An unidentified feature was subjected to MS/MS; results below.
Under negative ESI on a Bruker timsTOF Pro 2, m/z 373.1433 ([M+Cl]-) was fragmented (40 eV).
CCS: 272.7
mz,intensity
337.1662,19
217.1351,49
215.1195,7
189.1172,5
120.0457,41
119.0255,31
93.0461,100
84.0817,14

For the [M+Cl]- case the neutral comes to 373.1433 - 34.9694 = 338.1739 Da.
formula_candidates=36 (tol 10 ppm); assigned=C19H22N4O2; error=-1.1 ppm; rdbe=11
Proposed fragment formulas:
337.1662 C19H21N4O2-, loss of hydrogen chloride (ClH)
217.1351 C13H17N2O-, loss of C6H5ClN2O
215.1195 C13H15N2O-, loss of C6H7ClN2O
120.0457 C7H6NO-, loss of C12H16ClN3O
119.0255 C6H3N2O-, loss of C13H19ClN2O
93.0461 C5H5N2-, loss of C14H17ClN2O2
84.0817 C5H10N-, loss of C14H12ClN3O2
Suggested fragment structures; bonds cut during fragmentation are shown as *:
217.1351 *N(C)C1CCN(C(=O)c2ccccc2)CC1
215.1195 *N(C)C1CCN(C(=O)c2ccccc2)CC1
120.0457 *N(*)C(=O)c1ccccc1
119.0255 *C(=O)Nc1cccnc1
What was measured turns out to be CN(C(=O)Nc1cccnc1)C1CCN(C(=O)c2ccccc2)CC1, i.e. C19H22N4O2.
